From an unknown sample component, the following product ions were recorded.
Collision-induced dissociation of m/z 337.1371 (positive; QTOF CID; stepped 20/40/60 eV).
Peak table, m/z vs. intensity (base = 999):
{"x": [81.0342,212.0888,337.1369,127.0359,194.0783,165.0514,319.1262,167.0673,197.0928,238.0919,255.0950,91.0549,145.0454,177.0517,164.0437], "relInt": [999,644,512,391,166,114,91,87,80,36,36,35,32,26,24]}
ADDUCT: [M+H]+
NEUTRAL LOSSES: H2O (water) to 319.1262
FORMULA: C17H18F2N2O3
SMILES: N(Cc1ccco1)C(=O)CN1CC(O)CC1c1ccc(F)c(F)c1
